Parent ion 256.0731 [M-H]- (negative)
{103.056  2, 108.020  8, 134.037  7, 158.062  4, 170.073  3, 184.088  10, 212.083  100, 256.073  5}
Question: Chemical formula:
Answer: C13H11N3O3
Question: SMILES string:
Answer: O=C1OC(C(=O)Nc2cn[nH]c2)Cc2ccccc21
Question: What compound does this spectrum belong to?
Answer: 1-oxo-N-(1H-pyrazol-4-yl)-3,4-dihydro-1H-2-benzopyran-3-carboxamide
Question: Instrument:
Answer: Bruker timsTOF Pro 2
Question: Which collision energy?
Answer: 20 eV
Question: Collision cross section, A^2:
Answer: 157.8
